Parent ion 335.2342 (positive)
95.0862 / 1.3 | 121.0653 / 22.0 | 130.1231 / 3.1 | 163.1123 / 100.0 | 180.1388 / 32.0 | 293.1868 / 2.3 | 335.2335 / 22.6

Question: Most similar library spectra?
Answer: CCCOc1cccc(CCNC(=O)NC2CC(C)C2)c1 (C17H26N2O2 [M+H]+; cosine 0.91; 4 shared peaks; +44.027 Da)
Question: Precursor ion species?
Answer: [M+H]+
Question: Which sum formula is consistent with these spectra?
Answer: C19H30N2O3
Question: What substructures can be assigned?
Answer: alcohol, urea, benzene ring
Question: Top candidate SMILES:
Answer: OCC1CCC(NC(=O)NCCc2ccc(OC(C)C)cc2)CC1
Question: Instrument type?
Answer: Bruker timsTOF Pro 2
Question: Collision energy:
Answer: 20 eV
